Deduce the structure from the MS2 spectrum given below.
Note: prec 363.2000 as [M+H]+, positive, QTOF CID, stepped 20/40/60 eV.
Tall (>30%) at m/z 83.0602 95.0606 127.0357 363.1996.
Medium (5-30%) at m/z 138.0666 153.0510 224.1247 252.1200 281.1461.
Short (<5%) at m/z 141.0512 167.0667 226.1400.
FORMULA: C19H24F2N4O
SMILES: Cn1cc(CNC(=O)N2CCC(CCc3ccc(F)cc3F)CC2)cn1
